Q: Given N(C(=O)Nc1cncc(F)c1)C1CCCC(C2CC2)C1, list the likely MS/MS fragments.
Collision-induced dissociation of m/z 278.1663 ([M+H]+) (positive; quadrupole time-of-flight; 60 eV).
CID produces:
mz = 113.0518 96.0251 139.0314 86.0407 84.0251 93.0454 76.0190 111.0362 119.0248 91.0296 81.0707
I(rel) = 100 65 64 20 9 6 6 4 4 3 2
annotation = [C5H6FN2+] [C5H3FN+] [C6H4FN2O+] - - - - [C5H4FN2+] [C6H3N2O+] [C5H3N2+] [C6H9+]
CCS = 176.7
